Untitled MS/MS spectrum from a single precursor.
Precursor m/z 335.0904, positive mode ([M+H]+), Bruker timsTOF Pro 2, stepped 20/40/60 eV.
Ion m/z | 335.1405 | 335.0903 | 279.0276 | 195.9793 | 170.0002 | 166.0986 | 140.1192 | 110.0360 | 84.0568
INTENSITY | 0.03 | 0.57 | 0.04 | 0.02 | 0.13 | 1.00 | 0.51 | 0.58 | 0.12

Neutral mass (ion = [M+H]+): 335.0904 - 1.0073 = 334.0831 Da.
Accurate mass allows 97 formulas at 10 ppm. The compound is C11H13F3N6OS (+2.3 ppm, 7 rings plus double bonds).
Observed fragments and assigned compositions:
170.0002 C3H3F3N3S+, loss of C8H11N3O
166.0986 C8H12N3O+, loss of C3H2F3N3S
140.1192 C7H14N3+, loss of C4F3N3OS
110.0360 C4H4N3O+, loss of C7H10F3N3S
84.0568 C3H6N3+, loss of C8H8F3N3OS
Give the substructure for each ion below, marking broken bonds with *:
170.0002 *Nc1nnc(C(F)(F)F)s1
166.0986 *C(=O)Nc1cnn(CC(C)C)c1
140.1192 *Nc1cnn(CC(C)C)c1
110.0360 *C(=O)Nc1cnn(*)c1
It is 3-[1-(2-methylpropyl)-1H-pyrazol-4-yl]-1-[5-(trifluoromethyl)-1,3,4-thiadiazol-2-yl]urea, C11H13F3N6OS; SMILES string CC(C)Cn1cc(NC(=O)Nc2nnc(C(F)(F)F)s2)cn1.
